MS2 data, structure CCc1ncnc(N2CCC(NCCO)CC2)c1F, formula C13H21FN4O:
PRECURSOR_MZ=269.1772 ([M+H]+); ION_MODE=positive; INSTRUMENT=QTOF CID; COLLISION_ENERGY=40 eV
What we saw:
MAJOR [30-100%]: 154.0782
MODERATE [5-30%]: 127.0673 / 180.0942 / 208.1253
MINOR [0-5%]: 125.0518 / 139.0548 / 142.0781
CCS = 163.3
